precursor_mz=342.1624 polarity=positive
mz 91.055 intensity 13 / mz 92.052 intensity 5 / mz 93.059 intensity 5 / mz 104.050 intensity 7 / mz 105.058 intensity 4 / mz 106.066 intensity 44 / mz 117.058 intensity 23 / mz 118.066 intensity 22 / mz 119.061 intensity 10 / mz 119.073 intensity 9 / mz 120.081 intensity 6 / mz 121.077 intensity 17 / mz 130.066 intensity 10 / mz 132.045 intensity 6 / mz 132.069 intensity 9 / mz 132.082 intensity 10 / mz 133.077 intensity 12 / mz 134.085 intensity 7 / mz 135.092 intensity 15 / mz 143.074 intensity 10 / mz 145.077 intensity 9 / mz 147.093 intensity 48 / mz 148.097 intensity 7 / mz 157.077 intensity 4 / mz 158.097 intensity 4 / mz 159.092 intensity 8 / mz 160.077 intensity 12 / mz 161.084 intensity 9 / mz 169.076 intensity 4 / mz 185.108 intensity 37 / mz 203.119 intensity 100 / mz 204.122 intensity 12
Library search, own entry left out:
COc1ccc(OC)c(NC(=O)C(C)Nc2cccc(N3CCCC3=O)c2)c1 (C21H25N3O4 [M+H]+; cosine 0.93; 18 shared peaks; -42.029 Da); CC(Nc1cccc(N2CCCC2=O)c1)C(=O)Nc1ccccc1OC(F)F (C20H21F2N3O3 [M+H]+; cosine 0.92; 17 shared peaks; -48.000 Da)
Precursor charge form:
[M+H]+
Give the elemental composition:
C19H20FN3O2
Total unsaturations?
11
Best-matching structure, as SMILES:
CC(Nc1cccc(N2CCCC2=O)c1)C(=O)Nc1ccccc1F
MS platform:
Bruker timsTOF Pro 2
Energy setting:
60 eV
CCS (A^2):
184.4
